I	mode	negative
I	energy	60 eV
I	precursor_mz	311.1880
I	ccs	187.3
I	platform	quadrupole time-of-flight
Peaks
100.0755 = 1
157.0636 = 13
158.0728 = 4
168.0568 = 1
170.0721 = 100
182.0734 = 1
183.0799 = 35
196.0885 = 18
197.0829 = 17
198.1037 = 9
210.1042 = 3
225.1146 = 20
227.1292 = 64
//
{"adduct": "[M-H]-", "formula": "C18H24N4O", "smiles": "CCCCC(=O)N1CCC(c2nc(-c3ccccc3)n[nH]2)CC1"}
